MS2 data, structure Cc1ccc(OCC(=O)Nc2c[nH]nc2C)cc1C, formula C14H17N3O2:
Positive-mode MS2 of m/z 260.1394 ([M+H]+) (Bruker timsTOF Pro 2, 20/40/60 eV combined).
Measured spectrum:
mz,intensity
95.061,142
96.056,200
97.064,443
98.071,207
105.070,205
110.072,999
124.051,533
135.081,667
138.067,196
139.074,495
260.140,867
Ion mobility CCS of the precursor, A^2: 172.4
